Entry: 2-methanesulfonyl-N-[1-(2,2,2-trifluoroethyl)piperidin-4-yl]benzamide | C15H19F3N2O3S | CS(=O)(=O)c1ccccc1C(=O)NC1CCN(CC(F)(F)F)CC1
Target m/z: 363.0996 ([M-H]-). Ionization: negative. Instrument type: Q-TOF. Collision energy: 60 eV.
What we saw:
strong (>30%): 78.986 [CH3O2S-]
medium (5-30%): 63.962 [O2S-] 93.034 [C6H5O-]
weak (<5%): 155.017 [C7H7O2S-] 93.043
CCS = 188.7
